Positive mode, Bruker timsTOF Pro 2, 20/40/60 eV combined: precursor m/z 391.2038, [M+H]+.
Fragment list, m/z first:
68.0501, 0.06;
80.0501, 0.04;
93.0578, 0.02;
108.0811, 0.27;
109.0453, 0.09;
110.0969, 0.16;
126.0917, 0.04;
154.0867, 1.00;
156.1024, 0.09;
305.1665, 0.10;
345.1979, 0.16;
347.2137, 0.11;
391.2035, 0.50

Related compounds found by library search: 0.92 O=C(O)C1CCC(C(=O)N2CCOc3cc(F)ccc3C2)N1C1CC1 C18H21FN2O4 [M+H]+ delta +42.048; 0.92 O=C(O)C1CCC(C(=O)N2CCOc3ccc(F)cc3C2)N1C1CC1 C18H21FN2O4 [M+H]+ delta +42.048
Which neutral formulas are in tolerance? C21H27FN2O4 (+2.7 ppm), C18H27N6O2P (+8.2 ppm), C18H29ClF2N4O (-8.4 ppm); 81 CHNOPSFCl formulas within 10 ppm
What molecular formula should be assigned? C21H27FN2O4
Any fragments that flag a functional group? 109.0453 = fluorobenzyl
Functional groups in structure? carboxylic acid; amide; tertiary amine; benzene ring; piperidine; pyrrolidine; aryl fluoride
Translate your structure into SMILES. O=C(O)C1CCC(C(=O)N2CCC(OCc3ccc(F)cc3)CC2)N1C1CC1
